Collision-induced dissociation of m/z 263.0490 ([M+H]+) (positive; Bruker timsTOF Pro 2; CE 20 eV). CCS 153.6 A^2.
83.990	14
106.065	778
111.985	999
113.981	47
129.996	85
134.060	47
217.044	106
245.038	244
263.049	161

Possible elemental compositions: C12H10N2O3S (+1.9 ppm), C10H15O4PS (-4.4 ppm), C11H15ClO3S (-5.0 ppm), C13H11O4P (+8.5 ppm), C7H16FO5PS (-8.7 ppm); 45 CHNOPSFCl formulas within 10 ppm. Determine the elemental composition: C12H10N2O3S. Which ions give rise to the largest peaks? 245.038 C12H9N2O2S+, 111.985 C4H2NOS+, 106.065 C7H8N+. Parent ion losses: H2O (water) to 245.038. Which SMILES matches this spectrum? c1(NC(=O)c2cscn2)ccc(CC(=O)O)cc1. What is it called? 2-[4-(1,3-thiazole-4-amido)phenyl]acetic acid.
